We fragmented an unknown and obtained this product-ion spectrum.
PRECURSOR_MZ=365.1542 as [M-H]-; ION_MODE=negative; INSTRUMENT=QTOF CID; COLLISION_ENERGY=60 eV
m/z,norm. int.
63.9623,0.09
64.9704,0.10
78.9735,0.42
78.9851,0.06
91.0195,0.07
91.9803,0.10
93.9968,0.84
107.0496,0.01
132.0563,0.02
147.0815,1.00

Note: [M-H]- assumed; M = 365.1542 + 1.0073 = 366.1615 Da.
Candidates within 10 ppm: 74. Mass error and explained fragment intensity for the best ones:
C18H26N2O4S +0.4 ppm, 100%
C15H27FN2O5S -2.7 ppm, 100%
C12H27N6O3PS +3.2 ppm, 100%
C16H31O5PS -4.1 ppm, 100%
Spectrum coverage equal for C18H26N2O4S and C16H31O5PS. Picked C18H26N2O4S, +0.4 ppm, RDBE 7.
Sub-formulas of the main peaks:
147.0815 C10H11O-, loss of C8H14N2O3S
93.9968 CH4NO2S-, loss of C17H21NO2
91.9803 CH2NO2S-, loss of C17H23NO2
91.0195 C6H3O-, loss of C12H22N2O3S
78.9735 HNO2S-, loss of C18H24NO2
64.9704 HO2S-, loss of C18H24N2O2
63.9623 O2S-, loss of C18H25N2O2
Answer: C18H26N2O4S, C(NS(C)(=O)=O)C1CCN(C(=O)c2cccc3c2OCC3(C)C)CC1
